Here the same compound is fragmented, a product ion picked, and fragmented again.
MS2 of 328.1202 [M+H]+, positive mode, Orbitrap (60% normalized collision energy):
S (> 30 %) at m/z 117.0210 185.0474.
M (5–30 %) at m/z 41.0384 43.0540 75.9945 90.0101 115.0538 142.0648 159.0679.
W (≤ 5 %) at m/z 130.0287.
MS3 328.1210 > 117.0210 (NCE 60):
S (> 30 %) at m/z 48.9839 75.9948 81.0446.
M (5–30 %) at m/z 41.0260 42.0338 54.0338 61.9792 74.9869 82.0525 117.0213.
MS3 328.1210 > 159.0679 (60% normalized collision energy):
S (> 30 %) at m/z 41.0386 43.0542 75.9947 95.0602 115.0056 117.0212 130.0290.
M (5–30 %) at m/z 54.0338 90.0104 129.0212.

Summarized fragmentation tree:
C18H19ClN3O+ -(C14H13NO)-> C4H6ClN2+
C18H19ClN3O+ -(C11H7NO)-> C7H12ClN2+
1. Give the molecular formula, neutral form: C18H18ClN3O
2. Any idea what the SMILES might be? CCCc1nn(C)c(C(=O)Nc2cccc3ccccc23)c1Cl
